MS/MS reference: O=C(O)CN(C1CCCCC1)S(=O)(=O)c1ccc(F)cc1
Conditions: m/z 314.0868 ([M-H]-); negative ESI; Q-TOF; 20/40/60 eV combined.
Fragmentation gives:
[95.030, 41%] C6H4F-
[158.993, 100%] C6H4FO2S-
[256.082, 14%] C12H15FNO2S-
[314.089, 19%] C14H17FNO4S-
CCS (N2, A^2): 170.2
